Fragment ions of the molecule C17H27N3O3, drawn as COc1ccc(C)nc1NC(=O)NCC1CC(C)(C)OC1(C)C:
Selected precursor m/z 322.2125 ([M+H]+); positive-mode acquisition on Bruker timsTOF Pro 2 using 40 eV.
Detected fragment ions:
>30%: 165.0667 [C8H9N2O2+]
5-30%: 92.0502 [C6H6N+],124.0638 [C6H8N2O+],139.0875 [C7H11N2O+],194.0928 [C9H12N3O2+]
<5%: 122.0605 [C7H8NO+],150.0428 [C7H6N2O2+]
